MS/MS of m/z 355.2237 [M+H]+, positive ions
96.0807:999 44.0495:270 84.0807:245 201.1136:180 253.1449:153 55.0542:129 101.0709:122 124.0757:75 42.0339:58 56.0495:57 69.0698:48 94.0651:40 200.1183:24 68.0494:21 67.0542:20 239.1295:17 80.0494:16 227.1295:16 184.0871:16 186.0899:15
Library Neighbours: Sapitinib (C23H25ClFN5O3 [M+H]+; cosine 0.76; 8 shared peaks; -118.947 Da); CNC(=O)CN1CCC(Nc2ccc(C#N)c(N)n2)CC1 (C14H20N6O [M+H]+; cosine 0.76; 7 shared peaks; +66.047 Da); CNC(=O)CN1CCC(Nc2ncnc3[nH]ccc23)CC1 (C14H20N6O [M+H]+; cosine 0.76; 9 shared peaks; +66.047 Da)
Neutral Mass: 354.2168
Candidate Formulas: C19H26N6O (-1.1 ppm), C24H28F2 (+1.5 ppm), C17H36FO2PS (+1.9 ppm), C17H35ClO5 (-2.5 ppm); 18 CHNOPSFCl formulas within 5 ppm
Formula: C19H26N6O
Precursor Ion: C19H27N6O+
Diagnostic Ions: 84.0807 = tetrahydropyridinium (piperidine type)
Smiles: CCc1cc(NC2CCN(CC(=O)NC)CC2)nc(-c2ccncc2)n1
Instrument: Orbitrap ID-X
Collision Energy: NCE 60%
